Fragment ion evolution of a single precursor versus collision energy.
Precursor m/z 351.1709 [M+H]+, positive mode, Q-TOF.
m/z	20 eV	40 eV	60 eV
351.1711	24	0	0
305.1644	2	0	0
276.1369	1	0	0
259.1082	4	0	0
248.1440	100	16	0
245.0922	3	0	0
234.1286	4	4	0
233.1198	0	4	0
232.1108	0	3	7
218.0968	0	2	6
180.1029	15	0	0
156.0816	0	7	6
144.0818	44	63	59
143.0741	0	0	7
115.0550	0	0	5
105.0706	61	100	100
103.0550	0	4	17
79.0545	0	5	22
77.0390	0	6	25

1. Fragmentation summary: 180.1029 C10H14NO2+; 144.0818 C10H10N+; 105.0706 C8H9+; 103.0550 C8H7+; 79.0545 C6H7+; 77.0390 C6H5+
2. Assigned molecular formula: C21H22N2O3
3. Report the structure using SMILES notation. Cc1ccccc1CN(CC(=O)O)C(=O)Cc1c[nH]c2cccc(C)c12
